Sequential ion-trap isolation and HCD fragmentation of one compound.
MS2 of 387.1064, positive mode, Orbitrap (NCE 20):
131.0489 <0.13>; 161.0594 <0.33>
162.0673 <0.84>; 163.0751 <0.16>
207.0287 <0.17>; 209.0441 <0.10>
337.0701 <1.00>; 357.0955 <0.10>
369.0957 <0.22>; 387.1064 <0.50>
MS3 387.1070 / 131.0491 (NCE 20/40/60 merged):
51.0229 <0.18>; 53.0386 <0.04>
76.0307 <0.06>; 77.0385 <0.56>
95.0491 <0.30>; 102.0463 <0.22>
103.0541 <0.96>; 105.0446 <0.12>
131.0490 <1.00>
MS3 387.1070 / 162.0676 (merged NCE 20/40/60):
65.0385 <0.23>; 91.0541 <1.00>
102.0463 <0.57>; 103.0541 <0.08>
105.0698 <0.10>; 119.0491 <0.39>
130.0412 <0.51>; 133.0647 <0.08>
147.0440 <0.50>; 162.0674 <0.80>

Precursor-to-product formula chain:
C20H19O8+, minus C11H12O7 gives C9H7O+
C20H19O8+, minus C10H9O6 gives C10H10O2+
{"adduct": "[M+H]+", "formula": "C20H18O8", "smiles": "COc1cc(C2Oc3c(OC)cc4ccc(=O)oc4c3OC2CO)ccc1O", "name": "Cleomiscosin A"}
